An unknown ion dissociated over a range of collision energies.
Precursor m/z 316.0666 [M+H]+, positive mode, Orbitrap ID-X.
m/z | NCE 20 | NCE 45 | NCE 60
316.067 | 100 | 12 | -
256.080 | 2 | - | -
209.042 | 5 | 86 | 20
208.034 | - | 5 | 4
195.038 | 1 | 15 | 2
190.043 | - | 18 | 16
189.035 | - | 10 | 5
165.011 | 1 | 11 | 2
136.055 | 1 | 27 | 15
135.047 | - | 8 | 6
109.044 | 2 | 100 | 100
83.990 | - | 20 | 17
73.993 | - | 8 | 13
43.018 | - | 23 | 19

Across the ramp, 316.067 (C14H11FN5OS+) is the base peak at the low end and 109.044 (C7H6F+) at the high end.
Formula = C14H10FN5OS
Smiles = Cc1oncc1-c1nn2c(Cc3ccccc3F)nnc2s1
Name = 3-(2-fluorobenzyl)-6-(5-methyl-4-isoxazolyl)[1,2,4]triazolo[3,4-b][1,3,4]thiadiazole
